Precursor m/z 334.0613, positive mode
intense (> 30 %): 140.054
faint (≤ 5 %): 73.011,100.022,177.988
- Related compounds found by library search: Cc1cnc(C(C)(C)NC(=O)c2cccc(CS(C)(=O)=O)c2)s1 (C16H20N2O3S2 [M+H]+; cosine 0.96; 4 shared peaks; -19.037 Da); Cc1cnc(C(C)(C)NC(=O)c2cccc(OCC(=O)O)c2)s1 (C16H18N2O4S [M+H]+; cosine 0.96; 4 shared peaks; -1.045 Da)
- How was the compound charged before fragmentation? [M+H]+
- Formula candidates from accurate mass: C9H14ClF2N3O6 (+0.3 ppm), C11H13F2N5OS2 (+3.2 ppm), C20H12ClNO2 (-4.9 ppm); 89 CHNOPSFCl formulas within 10 ppm
- Which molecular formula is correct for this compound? C11H13F2N5OS2
- Elucidated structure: c1(NC(=O)NC(C)(C)c2ncc(C)s2)nnc(C(F)F)s1
- MS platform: Bruker timsTOF Pro 2
- Energy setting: 40 eV
- Collision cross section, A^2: 173.8
